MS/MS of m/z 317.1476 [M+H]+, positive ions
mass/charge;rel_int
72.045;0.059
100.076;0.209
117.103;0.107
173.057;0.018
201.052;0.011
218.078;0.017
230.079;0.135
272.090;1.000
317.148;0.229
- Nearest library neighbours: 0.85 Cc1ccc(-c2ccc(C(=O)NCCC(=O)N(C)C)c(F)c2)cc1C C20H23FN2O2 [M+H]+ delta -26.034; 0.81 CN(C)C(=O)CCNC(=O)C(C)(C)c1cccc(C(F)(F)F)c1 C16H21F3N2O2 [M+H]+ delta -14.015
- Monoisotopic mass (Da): 316.1399
- Give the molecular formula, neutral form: C15H19F3N2O2
- Assign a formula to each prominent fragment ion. 272.090 C13H13F3NO2+, 230.079 C11H11F3NO+, 117.103 C5H13N2O+, 100.076 C5H10NO+, 72.045 C3H6NO+
- Annotated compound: N-[2-(dimethylcarbamoyl)ethyl]-4,4,4-trifluoro-3-phenylbutanamide
- Suggested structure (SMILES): c1ccc(C(CC(=O)NCCC(=O)N(C)C)C(F)(F)F)cc1
- Instrument: Bruker timsTOF Pro 2
- CE: 20 eV
- CCS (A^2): 167.6
